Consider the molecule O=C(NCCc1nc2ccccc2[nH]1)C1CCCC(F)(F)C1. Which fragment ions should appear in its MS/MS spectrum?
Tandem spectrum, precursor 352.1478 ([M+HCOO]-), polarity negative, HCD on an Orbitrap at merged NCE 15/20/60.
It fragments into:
131.061 53 C8H7N2-
143.061 3 C9H7N2-
160.087 60 C9H10N3-
306.143 100
